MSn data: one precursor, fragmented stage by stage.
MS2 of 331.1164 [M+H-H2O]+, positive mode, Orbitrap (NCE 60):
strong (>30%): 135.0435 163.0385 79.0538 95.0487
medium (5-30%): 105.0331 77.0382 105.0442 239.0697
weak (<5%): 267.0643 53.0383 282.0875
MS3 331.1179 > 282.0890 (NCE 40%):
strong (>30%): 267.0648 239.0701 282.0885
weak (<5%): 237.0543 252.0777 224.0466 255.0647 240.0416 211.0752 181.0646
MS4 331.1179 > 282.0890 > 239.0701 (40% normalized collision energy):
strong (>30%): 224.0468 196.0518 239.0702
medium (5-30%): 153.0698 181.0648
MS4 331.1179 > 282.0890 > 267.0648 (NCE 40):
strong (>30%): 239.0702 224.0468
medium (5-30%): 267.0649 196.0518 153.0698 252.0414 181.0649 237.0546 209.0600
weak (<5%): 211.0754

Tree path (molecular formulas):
C18H19O6+ -(CH5O2)-> C17H14O4+ -(C2H3O)-> C15H11O3+
C18H19O6+ -(CH5O2)-> C17H14O4+ -(CH3)-> C16H11O4+
Q: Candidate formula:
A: C18H20O7
Q: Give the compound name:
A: [6-(hydroxymethyl)-1,3-benzodioxol-5-yl](3,4,5-trimethoxyphenyl)methanol
Q: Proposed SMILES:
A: COc1cc(C(O)c2cc3c(cc2CO)OCO3)cc(OC)c1OC
